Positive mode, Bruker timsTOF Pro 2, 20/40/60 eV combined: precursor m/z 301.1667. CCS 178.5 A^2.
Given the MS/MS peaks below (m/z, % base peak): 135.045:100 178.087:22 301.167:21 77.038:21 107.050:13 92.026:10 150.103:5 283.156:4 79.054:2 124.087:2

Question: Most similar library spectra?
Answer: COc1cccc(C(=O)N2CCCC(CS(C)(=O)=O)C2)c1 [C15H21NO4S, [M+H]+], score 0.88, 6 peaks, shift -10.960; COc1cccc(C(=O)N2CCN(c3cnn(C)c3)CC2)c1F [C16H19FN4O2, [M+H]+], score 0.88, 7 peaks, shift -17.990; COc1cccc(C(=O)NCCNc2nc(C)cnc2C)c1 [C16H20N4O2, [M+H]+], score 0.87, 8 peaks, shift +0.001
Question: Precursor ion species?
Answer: [M+H]+
Question: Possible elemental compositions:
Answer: C8H22ClFN8O (+1.7 ppm), C16H20N4O2 (+2.7 ppm), C11H21ClN8 (+5.5 ppm); 25 CHNOPSFCl formulas within 10 ppm
Question: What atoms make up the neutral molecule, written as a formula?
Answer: C16H20N4O2
Question: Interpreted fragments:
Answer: 178.087 C10H12NO2+; 150.103 C8H12N3+; 135.045 C8H7O2+; 107.050 C7H7O+; 77.038 C6H5+
Question: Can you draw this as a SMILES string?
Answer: COc1ccc(C(=O)NCCNc2nc(C)cnc2C)cc1
